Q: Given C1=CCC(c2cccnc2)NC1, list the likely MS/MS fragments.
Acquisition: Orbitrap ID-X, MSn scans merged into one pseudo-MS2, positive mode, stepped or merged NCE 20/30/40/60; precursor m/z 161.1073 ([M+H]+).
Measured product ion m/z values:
strong (>30%): 144.0808
medium (5-30%): 80.0494 89.0385 91.0542 107.0603 115.0542 117.0573 117.0698 118.0651 142.0652 143.0730 161.1075
